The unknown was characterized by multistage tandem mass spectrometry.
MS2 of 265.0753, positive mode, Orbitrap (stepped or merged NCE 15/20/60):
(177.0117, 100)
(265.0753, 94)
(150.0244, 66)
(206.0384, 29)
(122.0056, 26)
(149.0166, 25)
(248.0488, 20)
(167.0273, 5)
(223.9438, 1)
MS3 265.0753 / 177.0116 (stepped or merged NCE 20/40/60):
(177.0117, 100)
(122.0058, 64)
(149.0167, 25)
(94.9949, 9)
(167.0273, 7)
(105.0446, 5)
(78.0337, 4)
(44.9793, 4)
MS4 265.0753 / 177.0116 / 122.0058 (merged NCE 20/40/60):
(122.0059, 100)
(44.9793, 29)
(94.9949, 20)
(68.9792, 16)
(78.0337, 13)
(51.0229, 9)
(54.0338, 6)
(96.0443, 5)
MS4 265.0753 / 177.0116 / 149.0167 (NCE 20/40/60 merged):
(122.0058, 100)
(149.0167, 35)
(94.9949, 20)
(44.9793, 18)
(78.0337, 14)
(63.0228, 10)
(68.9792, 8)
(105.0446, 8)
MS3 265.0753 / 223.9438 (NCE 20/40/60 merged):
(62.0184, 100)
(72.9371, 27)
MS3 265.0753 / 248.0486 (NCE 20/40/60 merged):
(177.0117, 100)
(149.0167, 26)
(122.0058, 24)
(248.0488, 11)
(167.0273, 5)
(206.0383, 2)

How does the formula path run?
C11H13N4O2S+, minus C3H8N2O gives C8H5N2OS+, minus C2HNO gives C6H4NS+
C11H13N4O2S+, minus C3H8N2O gives C8H5N2OS+, minus CO gives C7H5N2S+
C11H13N4O2S+, minus H3N gives C11H10N3O2S+
adduct: [M+H]+
formula: C11H12N4O2S
smiles: O=C(NCCC(N)=O)c1ccc2nc(N)sc2c1
